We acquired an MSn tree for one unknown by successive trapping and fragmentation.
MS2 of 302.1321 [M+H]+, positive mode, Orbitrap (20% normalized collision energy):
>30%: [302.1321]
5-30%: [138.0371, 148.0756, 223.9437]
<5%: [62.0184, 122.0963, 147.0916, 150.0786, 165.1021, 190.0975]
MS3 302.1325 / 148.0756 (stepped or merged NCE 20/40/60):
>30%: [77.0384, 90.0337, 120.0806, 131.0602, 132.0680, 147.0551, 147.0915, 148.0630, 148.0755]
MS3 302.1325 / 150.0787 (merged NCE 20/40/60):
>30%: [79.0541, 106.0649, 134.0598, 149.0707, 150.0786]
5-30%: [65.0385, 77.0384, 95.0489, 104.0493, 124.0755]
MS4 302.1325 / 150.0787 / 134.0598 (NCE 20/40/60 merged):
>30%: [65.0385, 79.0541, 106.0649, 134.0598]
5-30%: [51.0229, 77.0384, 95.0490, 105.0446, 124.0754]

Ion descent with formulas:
C16H20N3OS+, minus C7H10N2S gives C9H10NO+
C16H20N3OS+, minus C8H10NS gives C8H10N2O+, minus H2N gives C8H8NO+
FORMULA	C16H19N3OS
SMILES	CCc1ccc(C=NNC(=O)c2cccc(N(C)C)c2)s1
NAME	3-(dimethylamino)-N'-[(5-ethyl-2-thienyl)methylene]benzohydrazide
